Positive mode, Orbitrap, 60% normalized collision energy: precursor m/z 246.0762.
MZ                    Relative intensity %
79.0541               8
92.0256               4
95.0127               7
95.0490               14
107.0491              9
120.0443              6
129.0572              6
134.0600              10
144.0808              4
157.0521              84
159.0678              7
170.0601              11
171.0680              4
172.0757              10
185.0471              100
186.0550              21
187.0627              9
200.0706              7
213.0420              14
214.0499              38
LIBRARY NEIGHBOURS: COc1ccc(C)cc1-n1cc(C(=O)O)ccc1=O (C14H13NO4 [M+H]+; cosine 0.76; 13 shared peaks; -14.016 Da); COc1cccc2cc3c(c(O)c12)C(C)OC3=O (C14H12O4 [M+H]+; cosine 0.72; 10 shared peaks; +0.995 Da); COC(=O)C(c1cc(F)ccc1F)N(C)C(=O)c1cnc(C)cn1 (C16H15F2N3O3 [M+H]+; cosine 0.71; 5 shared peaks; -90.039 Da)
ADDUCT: [M+H]+
FORMULA: C13H11NO4
FRAGMENTS: 214.0499 C12H8NO3+, 185.0471 C11H7NO2+, 157.0521 C10H7NO+
RDBE: 9
SMILES: COc1ccccc1-n1cc(C(=O)O)ccc1=O
